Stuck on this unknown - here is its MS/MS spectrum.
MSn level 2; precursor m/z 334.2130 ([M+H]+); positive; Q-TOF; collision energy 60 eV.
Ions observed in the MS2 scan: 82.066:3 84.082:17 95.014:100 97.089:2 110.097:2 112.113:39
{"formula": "C18H27N3O3", "groups": "amide; tertiary amine; piperidine; furan", "smiles": "CCN1CCC(N(C(=O)C(C)NC(=O)c2ccoc2)C2CC2)CC1"}
